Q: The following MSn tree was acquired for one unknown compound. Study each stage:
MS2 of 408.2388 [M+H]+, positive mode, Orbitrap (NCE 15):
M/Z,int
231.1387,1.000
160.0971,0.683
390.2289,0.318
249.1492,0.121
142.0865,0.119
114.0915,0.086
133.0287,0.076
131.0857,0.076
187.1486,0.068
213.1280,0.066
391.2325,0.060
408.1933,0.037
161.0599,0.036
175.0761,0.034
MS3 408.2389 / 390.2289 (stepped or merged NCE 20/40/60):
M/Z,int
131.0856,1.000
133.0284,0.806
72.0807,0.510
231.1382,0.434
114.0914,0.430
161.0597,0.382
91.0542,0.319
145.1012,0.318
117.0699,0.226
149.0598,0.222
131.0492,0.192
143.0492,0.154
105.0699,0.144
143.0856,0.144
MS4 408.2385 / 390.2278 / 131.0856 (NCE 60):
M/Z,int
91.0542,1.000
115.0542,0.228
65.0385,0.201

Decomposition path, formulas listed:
C22H34NO6+, minus H2O gives C22H32NO5+, minus C12H21NO5 gives C10H11+
FORMULA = C22H33NO6
CLASS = Naphthofurans
NP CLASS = Terpenoids; Sesquiterpenoids
SMILES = C1OC(=O)C2=CCC3C(C)(C)CCC(OC(=O)C(NC(C)=O)C(C)C)C3(C)C12O
NAME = Berkedrimane B
REPORTED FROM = Penicillium solitum
